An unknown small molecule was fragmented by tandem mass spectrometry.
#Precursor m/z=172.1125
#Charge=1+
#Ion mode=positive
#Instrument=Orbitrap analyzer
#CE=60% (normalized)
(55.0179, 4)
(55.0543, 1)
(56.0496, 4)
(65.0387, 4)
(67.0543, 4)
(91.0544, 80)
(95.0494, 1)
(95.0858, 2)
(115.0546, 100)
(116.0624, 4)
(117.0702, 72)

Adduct [M+H]+ -> M = 172.1125 - 1.0073 = 171.1052 Da
A 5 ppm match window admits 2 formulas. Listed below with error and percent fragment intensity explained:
C12H13N +2.5 ppm, 98%
C9H14FNO -4.2 ppm, 8%
Note: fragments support C12H13N best. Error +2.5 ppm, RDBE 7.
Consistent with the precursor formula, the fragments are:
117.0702 C9H9+, loss of C3H5N
116.0624 C9H8+, loss of C3H6N
115.0546 C9H7+, loss of C3H7N
91.0544 C7H7+, loss of C5H7N; benzyl/tropylium
67.0543 C5H7+, loss of C7H7N
65.0387 C5H5+, loss of C7H9N
56.0496 C3H6N+, loss of C9H8
Give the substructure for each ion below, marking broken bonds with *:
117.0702 *C1CCc2ccccc21
116.0624 *C1CCc2ccccc21
115.0546 *C1CCc2ccccc21
91.0544 *Cc1ccccc1*
Based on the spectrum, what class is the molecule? Benzenoids > Indanes
Final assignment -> rasagiline, C12H13N, C#CCNC1CCc2ccccc21
